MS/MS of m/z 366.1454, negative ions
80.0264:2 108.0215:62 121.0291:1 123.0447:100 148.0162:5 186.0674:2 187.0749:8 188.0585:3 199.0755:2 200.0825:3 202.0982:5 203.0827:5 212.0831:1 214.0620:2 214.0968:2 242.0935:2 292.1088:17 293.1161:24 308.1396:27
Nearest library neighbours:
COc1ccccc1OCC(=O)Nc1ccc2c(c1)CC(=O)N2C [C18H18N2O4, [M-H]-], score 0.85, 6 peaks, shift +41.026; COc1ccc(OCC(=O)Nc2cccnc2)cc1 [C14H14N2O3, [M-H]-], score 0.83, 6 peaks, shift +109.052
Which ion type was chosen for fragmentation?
[M-H]-
Formulas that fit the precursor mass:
C20H21N3O4 (-1.4 ppm), C13H26FN5O2S2 (+4.0 ppm), C8H18F5N9O2 (+6.3 ppm), C10H22FN9O3S (-6.4 ppm), C14H27FN3O3PS (+8.7 ppm); 73 CHNOPSFCl formulas within 10 ppm
Anyone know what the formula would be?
C20H21N3O4
Identify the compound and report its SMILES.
COc1cccc(OCC(=O)Nc2cc(-c3cccc(OC)c3)nn2C)c1
Best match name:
2-(3-methoxyphenoxy)-N-[3-(3-methoxyphenyl)-1-methyl-1H-pyrazol-5-yl]acetamide
Instrument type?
Bruker timsTOF Pro 2
Collision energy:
40 eV
Collision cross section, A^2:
196.4
